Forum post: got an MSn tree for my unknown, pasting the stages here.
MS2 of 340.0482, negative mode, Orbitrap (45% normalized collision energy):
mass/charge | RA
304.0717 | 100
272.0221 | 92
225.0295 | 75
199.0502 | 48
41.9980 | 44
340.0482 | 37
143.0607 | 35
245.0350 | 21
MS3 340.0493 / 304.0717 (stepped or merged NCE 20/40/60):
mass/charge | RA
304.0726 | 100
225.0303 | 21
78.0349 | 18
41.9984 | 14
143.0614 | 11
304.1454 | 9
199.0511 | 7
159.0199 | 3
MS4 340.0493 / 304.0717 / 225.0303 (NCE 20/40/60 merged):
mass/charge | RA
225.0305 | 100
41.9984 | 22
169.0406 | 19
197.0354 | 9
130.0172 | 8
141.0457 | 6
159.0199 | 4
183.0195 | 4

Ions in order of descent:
C17H11ClN3O3-, minus ClH gives C17H10N3O3-, minus C5H5N gives C12H5N2O3-
adduct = [M-H]-
formula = C17H12ClN3O3
smiles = O=C(Nc1ccc(NC(=O)c2ccco2)c(Cl)c1)c1cccnc1
name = N-[3-chloro-4-(2-furoylamino)phenyl]nicotinamide
